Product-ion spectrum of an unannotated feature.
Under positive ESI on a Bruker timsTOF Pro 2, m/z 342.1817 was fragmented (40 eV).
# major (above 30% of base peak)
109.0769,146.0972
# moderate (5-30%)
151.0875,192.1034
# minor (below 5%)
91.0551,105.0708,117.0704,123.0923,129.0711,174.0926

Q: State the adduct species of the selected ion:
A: [M+H]+
Q: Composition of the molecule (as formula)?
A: C19H23N3O3
Q: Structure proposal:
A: Cc1nn(C)cc1CCC(=O)N1CCC(C(=O)O)(c2ccccc2)C1
